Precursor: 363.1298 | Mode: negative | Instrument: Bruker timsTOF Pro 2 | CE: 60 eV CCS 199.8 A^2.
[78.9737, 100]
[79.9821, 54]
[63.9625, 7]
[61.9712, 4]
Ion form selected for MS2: [M-H]-. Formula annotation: C17H21FN4O2S. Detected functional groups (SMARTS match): sulfonamide, benzene ring, piperidine, pyrimidine, aryl fluoride. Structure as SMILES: Cc1cnc(N2CCC(CS(N)(=O)=O)CC2)nc1-c1ccccc1F.
